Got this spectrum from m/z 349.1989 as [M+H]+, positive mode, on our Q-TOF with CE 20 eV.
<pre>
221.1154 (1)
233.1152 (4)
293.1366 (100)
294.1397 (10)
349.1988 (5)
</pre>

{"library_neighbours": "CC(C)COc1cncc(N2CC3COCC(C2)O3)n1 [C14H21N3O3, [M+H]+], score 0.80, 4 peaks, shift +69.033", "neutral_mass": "348.1910", "formula": "C16H24N6O3", "precursor_ion": "C16H25N6O3+", "fragments": "293.1366 C12H17N6O3+, 233.1152 C10H13N6O+", "smiles": "COCC(=O)N1CCN(c2nc3c(cnn3C(C)(C)C)c(=O)[nH]2)CC1", "name": "1-tert-butyl-6-[4-(2-methoxyacetyl)piperazin-1-yl]-1H,4H,5H-pyrazolo[3,4-d]pyrimidin-4-one"}
